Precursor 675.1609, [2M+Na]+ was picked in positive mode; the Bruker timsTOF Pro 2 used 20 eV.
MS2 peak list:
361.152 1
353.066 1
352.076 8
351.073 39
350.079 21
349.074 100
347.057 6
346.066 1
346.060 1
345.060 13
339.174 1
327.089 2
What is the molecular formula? C15H19ClN2O2S. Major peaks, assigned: 349.074 C15H19ClN2NaO2S+.
